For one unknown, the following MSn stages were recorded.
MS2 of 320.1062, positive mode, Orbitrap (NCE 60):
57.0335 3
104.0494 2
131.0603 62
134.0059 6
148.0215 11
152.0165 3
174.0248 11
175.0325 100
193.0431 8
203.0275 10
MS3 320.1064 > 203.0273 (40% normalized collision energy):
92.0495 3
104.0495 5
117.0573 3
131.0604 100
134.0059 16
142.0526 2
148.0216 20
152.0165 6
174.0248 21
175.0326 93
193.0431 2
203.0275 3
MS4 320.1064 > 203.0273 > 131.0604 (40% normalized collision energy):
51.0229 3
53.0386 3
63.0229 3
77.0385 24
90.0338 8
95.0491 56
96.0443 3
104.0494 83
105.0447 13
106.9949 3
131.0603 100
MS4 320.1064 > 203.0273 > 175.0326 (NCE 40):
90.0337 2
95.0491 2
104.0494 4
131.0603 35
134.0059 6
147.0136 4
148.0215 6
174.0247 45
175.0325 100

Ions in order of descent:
C15H18N3O3S+ -(C5H11NO2)-> C10H7N2OS+ -(C2OS)-> C8H7N2+
C15H18N3O3S+ -(C5H11NO2)-> C10H7N2OS+ -(CO)-> C9H7N2S+
1. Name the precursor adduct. [M+H]+
2. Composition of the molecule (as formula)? C15H17N3O3S
3. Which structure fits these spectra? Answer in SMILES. O=C(NCC1COCCO1)c1cccc(Nc2nccs2)c1
